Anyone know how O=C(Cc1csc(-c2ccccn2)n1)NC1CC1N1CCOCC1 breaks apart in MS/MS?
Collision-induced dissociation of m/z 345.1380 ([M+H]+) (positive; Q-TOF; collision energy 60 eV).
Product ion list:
78.0339 4, 80.0510 4, 82.0661 9, 91.0557 16
94.0644 12, 96.0802 8, 97.0885 4, 98.0968 28
105.0460 9, 108.0812 6, 111.0674 9, 111.0707 6
126.0928 100, 175.0328 11
CCS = 181.4
